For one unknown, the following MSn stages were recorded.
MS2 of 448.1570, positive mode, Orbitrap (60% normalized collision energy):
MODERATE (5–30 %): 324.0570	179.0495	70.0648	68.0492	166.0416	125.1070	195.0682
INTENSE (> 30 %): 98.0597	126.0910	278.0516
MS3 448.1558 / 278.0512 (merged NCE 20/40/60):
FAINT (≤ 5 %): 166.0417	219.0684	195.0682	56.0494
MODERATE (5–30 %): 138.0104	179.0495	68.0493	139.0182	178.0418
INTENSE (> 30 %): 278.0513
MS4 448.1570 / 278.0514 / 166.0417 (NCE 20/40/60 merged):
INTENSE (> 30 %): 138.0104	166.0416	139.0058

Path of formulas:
C21H27ClN5O2S+, minus C8H14N2O2 gives C13H13ClN3S+, minus C4H4N2S gives C9H9ClN+
Adduct	[M+H]+
Formula	C21H26ClN5O2S
Smiles	C1(=O)CCCN1CCCNC(=O)c1csc(N2CCN(c3ccc(Cl)cc3)CC2)n1
Name	2-[4-(4-chlorophenyl)piperazin-1-yl]-N-[3-(2-oxopyrrolidin-1-yl)propyl]-1,3-thiazole-4-carboxamide
